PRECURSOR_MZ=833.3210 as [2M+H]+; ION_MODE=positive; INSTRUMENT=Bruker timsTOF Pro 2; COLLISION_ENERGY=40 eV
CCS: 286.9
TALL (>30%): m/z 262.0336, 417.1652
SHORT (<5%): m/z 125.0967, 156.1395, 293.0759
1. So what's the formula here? C22H25FN2O3S
2. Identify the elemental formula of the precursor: C44H51F2N4O6S2+
3. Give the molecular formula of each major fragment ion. 262.0336 C13H9FNO2S+, 156.1395 C9H18NO+
4. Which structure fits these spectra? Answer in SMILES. Cc1cc(NC(=O)c2cccc(F)c2)sc1C(=O)N(C)C1C2CCOC2C1(C)C
5. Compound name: N-{7,7-dimethyl-2-oxabicyclo[3.2.0]heptan-6-yl}-5-(3-fluorobenzamido)-N,3-dimethylthiophene-2-carboxamide
